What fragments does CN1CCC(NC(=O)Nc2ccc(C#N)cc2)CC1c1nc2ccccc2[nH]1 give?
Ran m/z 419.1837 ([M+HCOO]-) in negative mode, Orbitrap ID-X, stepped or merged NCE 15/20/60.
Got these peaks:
Product m/z|rel_int [%]|label
41.998|3|CNO-
117.046|21|C7H5N2-
172.087|2|C10H10N3-
212.119|3|C13H14N3-
229.145|100|C13H17N4-
255.124|12|C14H15N4O-
373.176|84|C21H21N6O-
